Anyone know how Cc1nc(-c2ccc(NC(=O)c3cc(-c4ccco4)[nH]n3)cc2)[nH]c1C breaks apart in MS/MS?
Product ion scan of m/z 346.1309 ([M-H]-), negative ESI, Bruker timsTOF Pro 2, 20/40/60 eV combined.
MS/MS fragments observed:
strong (>30%): 212.0834 346.1316
medium (5-30%): 92.0144 133.0412 210.1035 303.1259
weak (<5%): 171.0798 195.0805
